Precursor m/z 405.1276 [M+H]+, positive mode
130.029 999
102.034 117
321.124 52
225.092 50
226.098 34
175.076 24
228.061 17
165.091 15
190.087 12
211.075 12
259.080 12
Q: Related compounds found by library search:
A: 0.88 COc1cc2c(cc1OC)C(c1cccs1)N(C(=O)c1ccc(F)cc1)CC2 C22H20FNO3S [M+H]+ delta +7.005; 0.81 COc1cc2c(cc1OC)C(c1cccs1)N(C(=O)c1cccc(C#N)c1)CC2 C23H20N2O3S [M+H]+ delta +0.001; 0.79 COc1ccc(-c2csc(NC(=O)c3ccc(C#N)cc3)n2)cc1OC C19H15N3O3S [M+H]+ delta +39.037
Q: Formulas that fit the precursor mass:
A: C23H20N2O3S (+2.1 ppm), C19H19F2N4O2P (-2.6 ppm), C15H25ClN6OS2 (-4.1 ppm), C14H30Cl2N4OS2 (-8.6 ppm), C13H24O14 (+9.2 ppm); 188 CHNOPSFCl formulas within 10 ppm
Q: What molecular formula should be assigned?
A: C23H20N2O3S
Q: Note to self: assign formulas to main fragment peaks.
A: 321.124 C19H17N2O3+; 130.029 C8H4NO+; 102.034 C7H4N+
Q: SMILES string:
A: C1Cc2cc(OC)c(OC)cc2C(c2cccs2)N1C(=O)c1ccc(C#N)cc1
Q: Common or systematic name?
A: 4-[6,7-dimethoxy-1-(thiophen-2-yl)-1,2,3,4-tetrahydroisoquinoline-2-carbonyl]benzonitrile
Q: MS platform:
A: Bruker timsTOF Pro 2
Q: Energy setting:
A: 40 eV
Q: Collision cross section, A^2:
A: 201.5
